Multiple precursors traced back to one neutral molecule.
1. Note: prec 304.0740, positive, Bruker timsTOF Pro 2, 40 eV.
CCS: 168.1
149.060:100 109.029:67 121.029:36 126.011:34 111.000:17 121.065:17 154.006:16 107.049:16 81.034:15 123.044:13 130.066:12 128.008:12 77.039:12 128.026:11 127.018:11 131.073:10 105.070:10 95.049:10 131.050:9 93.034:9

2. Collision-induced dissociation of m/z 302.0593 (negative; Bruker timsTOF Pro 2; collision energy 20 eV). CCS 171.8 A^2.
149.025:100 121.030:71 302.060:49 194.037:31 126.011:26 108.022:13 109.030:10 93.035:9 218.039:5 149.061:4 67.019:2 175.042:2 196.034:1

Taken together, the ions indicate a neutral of 303.0667 from 304.0740 as [M+H]+; 303.0666 from 302.0593 as [M-H]-.
{"formula": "C16H14ClNO3", "fragments": "from the [M-H]- precursor, 194.037 C10H9ClNO-, 149.025 C8H5O3-, 126.011 C6H5ClN-, 121.030 C7H5O2-, 109.030 C6H5O2-", "name": "N-(3-chlorophenyl)-3-methyl-2,3-dihydro-1,4-benzodioxine-2-carboxamide", "smiles": "CC1Oc2ccccc2OC1C(=O)Nc1cccc(Cl)c1"}
